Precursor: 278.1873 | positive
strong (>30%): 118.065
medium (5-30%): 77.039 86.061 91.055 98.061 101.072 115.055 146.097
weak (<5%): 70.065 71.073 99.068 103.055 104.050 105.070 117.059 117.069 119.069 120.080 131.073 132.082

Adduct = [M+H]+
Formula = C15H23N3O2
Diagnostic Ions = 91.055 = benzyl/tropylium, 77.039 = phenyl
Groups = amide, tertiary amine, benzene ring, morpholine
Smiles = c1ccccc1C1C(CN(C)CC(N)=O)OCCN1C
Instrument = Bruker timsTOF Pro 2
Collision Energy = 60 eV
